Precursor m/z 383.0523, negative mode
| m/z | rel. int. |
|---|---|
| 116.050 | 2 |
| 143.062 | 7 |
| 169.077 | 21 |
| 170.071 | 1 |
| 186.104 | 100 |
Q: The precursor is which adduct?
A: [M-H]-
Q: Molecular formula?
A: C18H17BrN4O
Q: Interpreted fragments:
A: 186.104 C11H12N3-; 169.077 C11H9N2-; 143.062 C9H7N2-
Q: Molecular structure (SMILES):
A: CC(NC(=O)Nc1ccc(Br)cc1)c1nc(-c2ccccc2)c[nH]1
Q: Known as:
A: 1-(4-bromophenyl)-3-[1-(4-phenyl-1H-imidazol-2-yl)ethyl]urea
Q: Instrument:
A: Bruker timsTOF Pro 2
Q: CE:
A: stepped 20/40/60 eV
Q: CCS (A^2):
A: 186.1
